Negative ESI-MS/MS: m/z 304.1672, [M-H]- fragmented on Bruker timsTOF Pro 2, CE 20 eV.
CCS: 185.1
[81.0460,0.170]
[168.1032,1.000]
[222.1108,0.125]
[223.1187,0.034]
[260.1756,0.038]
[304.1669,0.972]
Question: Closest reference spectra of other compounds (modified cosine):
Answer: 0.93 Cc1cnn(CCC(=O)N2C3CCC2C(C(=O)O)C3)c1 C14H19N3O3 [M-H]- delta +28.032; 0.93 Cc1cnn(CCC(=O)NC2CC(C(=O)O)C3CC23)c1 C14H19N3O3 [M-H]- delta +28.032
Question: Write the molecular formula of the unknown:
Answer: C16H23N3O3
Question: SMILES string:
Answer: Cc1cnn(CCC(=O)N2CCC(C(=O)O)C3CCCC32)c1
Question: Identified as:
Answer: 1-[3-(4-methyl-1H-pyrazol-1-yl)propanoyl]-octahydro-1H-cyclopenta[b]pyridine-4-carboxylic acid
